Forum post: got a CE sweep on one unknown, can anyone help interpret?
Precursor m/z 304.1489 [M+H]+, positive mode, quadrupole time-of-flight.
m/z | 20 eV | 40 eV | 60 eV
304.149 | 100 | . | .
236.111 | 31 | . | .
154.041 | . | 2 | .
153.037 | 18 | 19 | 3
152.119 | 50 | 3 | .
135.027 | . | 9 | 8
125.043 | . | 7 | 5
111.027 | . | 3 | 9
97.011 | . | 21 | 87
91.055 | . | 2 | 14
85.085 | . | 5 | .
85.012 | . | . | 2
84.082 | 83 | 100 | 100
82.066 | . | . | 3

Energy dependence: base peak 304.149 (C16H22N3OS+) at low CE -> 84.082 (C5H10N+) at high CE.
Give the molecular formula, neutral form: C16H21N3OS. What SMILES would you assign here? O=C(CCCc1cccs1)N1CCCC(n2cccn2)C1.
